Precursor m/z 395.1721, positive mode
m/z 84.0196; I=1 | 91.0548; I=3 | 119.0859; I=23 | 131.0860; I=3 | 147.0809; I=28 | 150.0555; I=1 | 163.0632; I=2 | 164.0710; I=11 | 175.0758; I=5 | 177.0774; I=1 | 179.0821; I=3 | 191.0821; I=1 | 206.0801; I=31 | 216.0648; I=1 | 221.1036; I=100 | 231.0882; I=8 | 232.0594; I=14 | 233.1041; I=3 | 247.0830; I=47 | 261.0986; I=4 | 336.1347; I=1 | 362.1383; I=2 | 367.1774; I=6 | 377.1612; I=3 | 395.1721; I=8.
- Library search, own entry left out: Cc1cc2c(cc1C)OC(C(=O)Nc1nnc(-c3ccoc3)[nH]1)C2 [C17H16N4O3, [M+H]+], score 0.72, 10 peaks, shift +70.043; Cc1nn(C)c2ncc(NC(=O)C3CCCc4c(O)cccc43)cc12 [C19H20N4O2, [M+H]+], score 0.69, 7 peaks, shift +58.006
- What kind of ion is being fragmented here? [M+H]+
- Formulas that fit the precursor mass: C21H28ClFN2S (+0.6 ppm), C21H22N4O4 (+1.8 ppm), C17H27FO9 (+2.3 ppm), C19H27FN4S2 (-3.3 ppm), C11H23F5N8S (-9.7 ppm); 121 CHNOPSFCl formulas within 10 ppm
- Neutral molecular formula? C21H22N4O4
- Any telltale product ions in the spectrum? 91.0548 = benzyl/tropylium
- Notes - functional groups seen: amide, methoxy, benzene ring
- Any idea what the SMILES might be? COc1ccc(-c2nnc(NC(=O)C3Cc4cc(C)c(C)cc4O3)[nH]2)c(OC)c1
- MS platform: Bruker timsTOF Pro 2
- Which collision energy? 40 eV
- CCS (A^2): 204.4
